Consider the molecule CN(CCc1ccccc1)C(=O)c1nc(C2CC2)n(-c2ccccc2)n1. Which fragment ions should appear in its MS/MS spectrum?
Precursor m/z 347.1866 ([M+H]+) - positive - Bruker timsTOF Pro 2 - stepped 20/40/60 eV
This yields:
77.039 76 C6H5+
79.055 35 C6H7+
89.039 23 C7H5+
90.035 23
103.055 36 C8H7+
105.070 217 C8H9+
117.045 155
212.083 529 C12H10N3O+
225.114 30 C13H13N4+
230.093 30
243.125 128 C13H15N4O+
347.187 999 C21H23N4O+
Collision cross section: 181.1
